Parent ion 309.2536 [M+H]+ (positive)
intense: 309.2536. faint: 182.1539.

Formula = C18H32N2O2
Smiles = O=C(CC1CCCC1)NCC1CCN(C2CCOCC2)CC1
Instrument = Orbitrap ID-X
Collision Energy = 20% (normalized)
